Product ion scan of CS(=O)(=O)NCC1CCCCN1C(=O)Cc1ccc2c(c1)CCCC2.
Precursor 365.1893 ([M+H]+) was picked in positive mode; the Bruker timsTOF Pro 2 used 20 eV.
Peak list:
S [30-100%]: [193.1014 365.1902 [C19H29N2O3S+]]
M [5-30%]: [145.1022 [C11H13+] 195.0977]
Ion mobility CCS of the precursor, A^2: 188.6
